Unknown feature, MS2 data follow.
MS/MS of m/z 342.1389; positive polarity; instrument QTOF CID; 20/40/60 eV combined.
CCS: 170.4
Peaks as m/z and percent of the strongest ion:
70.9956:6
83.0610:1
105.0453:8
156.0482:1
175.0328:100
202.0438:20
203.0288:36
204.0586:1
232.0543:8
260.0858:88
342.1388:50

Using [M+H]+, the arithmetic 342.1389 - 1.0073 gives 341.1316 Da for M.
Of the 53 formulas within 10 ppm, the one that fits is C17H19N5OS (+1.7 ppm, RDBE 11).
Explaining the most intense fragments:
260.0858 C13H14N3OS+, loss of C4H6N2
232.0543 C11H10N3OS+, loss of C6H10N2
203.0288 C10H7N2OS+, loss of C7H13N3
202.0438 C10H8N3S+, loss of C7H12N2O
175.0328 C9H7N2S+, loss of C8H13N3O
Which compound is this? N-[3-(2-methyl-1H-imidazol-1-yl)propyl]-2-[2-(pyridin-2-yl)-1,3-thiazol-4-yl]acetamide, C17H19N5OS, SMILES Cc1nccn1CCCNC(=O)Cc1csc(-c2ccccn2)n1.
